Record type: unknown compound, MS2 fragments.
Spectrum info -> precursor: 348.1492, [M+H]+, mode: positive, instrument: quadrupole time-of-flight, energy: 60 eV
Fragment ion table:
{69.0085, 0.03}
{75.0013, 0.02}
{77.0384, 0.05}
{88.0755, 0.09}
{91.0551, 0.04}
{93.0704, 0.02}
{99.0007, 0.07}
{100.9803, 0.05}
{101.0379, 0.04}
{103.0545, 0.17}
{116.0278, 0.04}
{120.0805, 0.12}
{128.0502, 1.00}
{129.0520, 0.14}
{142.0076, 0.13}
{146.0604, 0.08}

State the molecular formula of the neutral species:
C16H21N5O2S
Translate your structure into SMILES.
Cc1nnc(NC(=O)NCC(c2ccccc2)N2CCOCC2)s1
